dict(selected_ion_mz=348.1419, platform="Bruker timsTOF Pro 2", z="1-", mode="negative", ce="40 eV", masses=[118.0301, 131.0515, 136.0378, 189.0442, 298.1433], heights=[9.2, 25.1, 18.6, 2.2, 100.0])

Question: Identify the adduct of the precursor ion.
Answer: [M-H]-
Question: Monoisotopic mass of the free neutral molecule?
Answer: 349.1489
Question: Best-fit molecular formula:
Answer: C19H21F2NO3
Question: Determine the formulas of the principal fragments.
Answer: 298.1433 C18H20NO3-; 118.0301 C7H4NO-
Question: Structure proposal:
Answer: CC(CO)(CNC(=O)c1ccccc1OC(F)F)Cc1ccccc1
